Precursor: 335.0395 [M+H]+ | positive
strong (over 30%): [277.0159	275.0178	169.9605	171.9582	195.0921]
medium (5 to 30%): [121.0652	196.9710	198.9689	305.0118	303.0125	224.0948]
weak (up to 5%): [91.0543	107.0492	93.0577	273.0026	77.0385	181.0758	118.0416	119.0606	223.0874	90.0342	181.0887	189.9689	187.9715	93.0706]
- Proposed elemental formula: C15H15BrN2O2
- Elemental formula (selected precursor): C15H16BrN2O2+
- Interpreted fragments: 275.0178 C13H12BrN2+; 196.9710 C7H6BrN2+; 195.0921 C13H11N2+; 169.9605 C6H5BrN+; 121.0652 C8H9O+
- Enter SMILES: COC(C(=O)Nc1ncc(C)cc1Br)c1ccccc1
- Instrument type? Bruker timsTOF Pro 2
- Energy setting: 40 eV
- Collision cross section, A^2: 167.4
